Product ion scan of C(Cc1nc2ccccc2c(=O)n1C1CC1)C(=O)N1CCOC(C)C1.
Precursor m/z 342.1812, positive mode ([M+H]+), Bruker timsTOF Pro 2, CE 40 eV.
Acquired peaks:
170.097 3
173.071 14 C10H9N2O+
198.089 3
201.066 55 C11H9N2O2+
213.102 18 C13H13N2O+
241.098 100 C14H13N2O2+
